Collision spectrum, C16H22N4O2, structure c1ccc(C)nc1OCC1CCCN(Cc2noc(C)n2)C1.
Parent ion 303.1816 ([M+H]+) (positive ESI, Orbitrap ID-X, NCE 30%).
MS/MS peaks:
110.096 -> I=9
140.082 -> I=19
194.129 -> I=100
219.149 -> I=3
